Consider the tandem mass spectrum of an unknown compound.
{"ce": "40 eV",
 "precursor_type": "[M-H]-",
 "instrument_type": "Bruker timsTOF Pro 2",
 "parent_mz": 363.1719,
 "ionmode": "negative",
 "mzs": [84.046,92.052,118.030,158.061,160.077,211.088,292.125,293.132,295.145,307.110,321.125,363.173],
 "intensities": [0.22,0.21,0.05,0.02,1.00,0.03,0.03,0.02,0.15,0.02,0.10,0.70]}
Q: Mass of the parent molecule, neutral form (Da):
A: 364.1787
Q: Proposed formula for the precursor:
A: C22H23N2O3-
Q: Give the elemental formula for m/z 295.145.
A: C18H19N2O2-
Q: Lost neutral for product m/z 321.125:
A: C3H6
Q: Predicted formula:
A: C22H24N2O3
Q: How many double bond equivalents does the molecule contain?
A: 12
Q: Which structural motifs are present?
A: amide; benzene ring
Q: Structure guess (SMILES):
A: c1c(COCC2CC2)cccc1NC(=O)c1cccc(NC(=O)C2CC2)c1
